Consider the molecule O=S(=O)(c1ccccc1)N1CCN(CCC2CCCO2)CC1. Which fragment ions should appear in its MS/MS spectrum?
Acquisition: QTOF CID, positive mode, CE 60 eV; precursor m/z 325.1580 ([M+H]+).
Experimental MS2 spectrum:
- 70.0656 87
- 77.0391 94
- 79.0545 23
- 82.0531 36
- 83.0610 125
- 84.0687 68
- 85.0765 86
- 96.0686 29
- 97.0765 415
- 99.0923 1000
- 140.1071 23
- 141.0004 22
- 239.0859 100
Ion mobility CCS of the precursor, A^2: 175.6
